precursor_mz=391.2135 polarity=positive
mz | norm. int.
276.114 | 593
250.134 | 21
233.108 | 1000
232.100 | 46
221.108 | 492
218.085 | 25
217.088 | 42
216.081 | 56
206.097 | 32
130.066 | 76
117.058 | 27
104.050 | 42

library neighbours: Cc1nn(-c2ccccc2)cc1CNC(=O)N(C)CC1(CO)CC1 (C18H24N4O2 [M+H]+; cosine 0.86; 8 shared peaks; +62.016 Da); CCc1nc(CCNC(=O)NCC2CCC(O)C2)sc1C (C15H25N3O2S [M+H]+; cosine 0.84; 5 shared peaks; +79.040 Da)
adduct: [M+H]+
neutral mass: 390.2056
candidate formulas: C16H26N10S (-0.1 ppm), C17H31ClF4N2O (+0.3 ppm), C18H29F3N4S (-0.7 ppm), C23H26N4O2 (+1.7 ppm), C14H29F3N4O5 (-7.1 ppm); 77 CHNOPSFCl formulas within 10 ppm
formula: C23H26N4O2
precursor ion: C23H27N4O2+
name: 3-[(1,3-diphenyl-1H-pyrazol-4-yl)methyl]-1-(4-hydroxycyclohexyl)urea
smiles: O=C(NCc1cn(-c2ccccc2)nc1-c1ccccc1)NC1CCC(O)CC1
instrument: Bruker timsTOF Pro 2
collision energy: 40 eV
ccs: 209.0
